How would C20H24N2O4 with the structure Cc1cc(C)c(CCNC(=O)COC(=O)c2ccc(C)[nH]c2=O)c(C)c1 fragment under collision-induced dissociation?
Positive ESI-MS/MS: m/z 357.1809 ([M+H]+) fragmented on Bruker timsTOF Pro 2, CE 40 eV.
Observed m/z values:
{148.0402, 1.00}; {176.0348, 0.47}; {194.0457, 0.36}; {147.1170, 0.14}; {136.0384, 0.13};
{166.0498, 0.12}; {94.0636, 0.05}; {120.0432, 0.03}
Collision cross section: 183.3
